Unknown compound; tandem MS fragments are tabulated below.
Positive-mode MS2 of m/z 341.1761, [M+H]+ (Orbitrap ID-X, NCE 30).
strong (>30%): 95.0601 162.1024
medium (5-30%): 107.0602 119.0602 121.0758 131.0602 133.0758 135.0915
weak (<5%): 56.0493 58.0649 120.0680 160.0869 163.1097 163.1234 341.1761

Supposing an [M+H]+ ion, M works out to 341.1761 - 1.0073 = 340.1688 Da.
The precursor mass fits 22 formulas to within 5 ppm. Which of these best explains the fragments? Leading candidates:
C22H20N4 +0.1 ppm, 99%
C12H18F2N10 +1.3 ppm, 99%
C14H24N6O2S +2.0 ppm, 99%
C19H21FN4O -3.3 ppm, 99%
Rather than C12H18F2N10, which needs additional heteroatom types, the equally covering C22H20N4 is selected (+0.1 ppm, RDBE 15).
Subformula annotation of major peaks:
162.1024 C9H12N3+, loss of C13H9N
135.0915 C8H11N2+, loss of C14H10N2
133.0758 C8H9N2+, loss of C14H12N2
131.0602 C8H7N2+, loss of C14H14N2
121.0758 C7H9N2+, loss of C15H12N2
119.0602 C7H7N2+, loss of C15H14N2
107.0602 C6H7N2+, loss of C16H14N2
95.0601 C5H7N2+, loss of C17H14N2
56.0493 C3H6N+, loss of C19H15N3
Suggested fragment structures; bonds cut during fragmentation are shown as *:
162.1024 *N1CCN(c2ccccn2)CC1
95.0601 *N(*)c1ccccn1
Verdict: N-(9H-fluoren-9-ylidene)-4-(2-pyridinyl)-1-piperazinamine, formula C22H20N4, SMILES c1ccc(N2CCN(N=C3c4ccccc4-c4ccccc43)CC2)nc1.
